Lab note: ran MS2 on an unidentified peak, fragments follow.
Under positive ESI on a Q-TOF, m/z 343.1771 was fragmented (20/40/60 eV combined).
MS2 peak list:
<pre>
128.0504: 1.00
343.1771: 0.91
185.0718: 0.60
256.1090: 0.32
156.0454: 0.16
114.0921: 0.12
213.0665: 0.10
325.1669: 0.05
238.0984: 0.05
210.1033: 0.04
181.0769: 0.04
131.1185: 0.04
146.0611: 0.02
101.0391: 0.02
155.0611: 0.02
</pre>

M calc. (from [M+H]+): 343.1771 - 1.0073 = 342.1698 Da
My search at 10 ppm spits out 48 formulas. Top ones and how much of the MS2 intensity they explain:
C11H22N10OS -0.2 ppm, 65%
C9H24FN8O3P +1.5 ppm, 99%
C18H22N4O3 +1.8 ppm, 100%
C11H19FN10O2 +6.4 ppm, 70%
Final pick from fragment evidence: C18H22N4O3, at +1.8 ppm, RDBE 10.
Candidate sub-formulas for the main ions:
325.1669 C18H21N4O2+, loss of water (H2O)
256.1090 C14H14N3O2+, loss of morpholine (C4H9NO)
213.0665 C12H9N2O2+, loss of C6H14N2O
185.0718 C11H9N2O+, loss of C7H14N2O2
156.0454 C10H6NO+, loss of C8H17N3O2
128.0504 C9H6N+, loss of C9H17N3O3
114.0921 C6H12NO+, loss of C12H11N3O2
Compound: 2-[(isoquinolin-1-yl)formamido]-N-[2-(morpholin-4-yl)ethyl]acetamide. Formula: C18H22N4O3. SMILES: O=C(CNC(=O)c1nccc2ccccc12)NCCN1CCOCC1.
